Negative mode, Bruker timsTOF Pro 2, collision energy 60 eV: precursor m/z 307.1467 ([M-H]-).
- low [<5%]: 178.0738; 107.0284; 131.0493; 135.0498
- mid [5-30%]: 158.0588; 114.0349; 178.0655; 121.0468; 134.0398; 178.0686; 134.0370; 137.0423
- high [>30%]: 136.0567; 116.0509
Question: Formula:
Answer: C16H21FN2O3
Question: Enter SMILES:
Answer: O=C(CC1CCCCC(=O)N1)NCc1ccc(CO)c(F)c1
Question: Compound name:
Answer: N-{[3-fluoro-4-(hydroxymethyl)phenyl]methyl}-2-(7-oxoazepan-2-yl)acetamide
